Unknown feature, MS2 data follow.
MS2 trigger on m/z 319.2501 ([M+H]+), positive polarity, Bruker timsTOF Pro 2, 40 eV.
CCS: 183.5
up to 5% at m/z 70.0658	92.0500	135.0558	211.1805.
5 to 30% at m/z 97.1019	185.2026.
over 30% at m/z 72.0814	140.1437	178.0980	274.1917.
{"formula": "C18H30N4O", "smiles": "CN(C)CCN(CC1CCCCC1)C(=O)NCc1ccncc1"}
